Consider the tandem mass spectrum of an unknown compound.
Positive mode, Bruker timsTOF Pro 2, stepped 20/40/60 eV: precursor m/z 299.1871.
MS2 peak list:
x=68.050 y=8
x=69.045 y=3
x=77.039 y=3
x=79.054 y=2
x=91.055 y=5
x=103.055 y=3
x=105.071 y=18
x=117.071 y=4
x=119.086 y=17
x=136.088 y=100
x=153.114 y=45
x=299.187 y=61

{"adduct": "[M+H]+", "formula": "C17H22N4O", "smiles": "Cc1cccc(CCC(=O)NC2CCCn3nc(C)nc32)c1", "name": "N-{2-methyl-5H,6H,7H,8H-[1,2,4]triazolo[1,5-a]pyridin-8-yl}-3-(3-methylphenyl)propanamide"}
